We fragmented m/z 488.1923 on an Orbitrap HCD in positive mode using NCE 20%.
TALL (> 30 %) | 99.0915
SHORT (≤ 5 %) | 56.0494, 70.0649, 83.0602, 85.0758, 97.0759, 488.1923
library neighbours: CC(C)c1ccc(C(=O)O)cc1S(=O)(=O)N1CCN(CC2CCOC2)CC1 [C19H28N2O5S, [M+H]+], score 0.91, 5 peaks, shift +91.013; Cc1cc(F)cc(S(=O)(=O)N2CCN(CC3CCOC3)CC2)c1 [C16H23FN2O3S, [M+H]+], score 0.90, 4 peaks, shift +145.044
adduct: [M+H]+
formula: C24H24F3N5O3
smiles: c1cc(OC(F)(F)F)ccc1CN1Cc2cc(-c3nc(CN4CCNCC4)no3)cc(C)c2C1=O
